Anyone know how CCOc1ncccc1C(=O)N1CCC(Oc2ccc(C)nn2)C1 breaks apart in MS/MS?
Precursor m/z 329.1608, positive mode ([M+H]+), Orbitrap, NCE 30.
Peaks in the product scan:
large [30-100%]: 150.055
medium [5-30%]: 70.065; 111.055; 139.086; 140.034; 163.087; 191.082
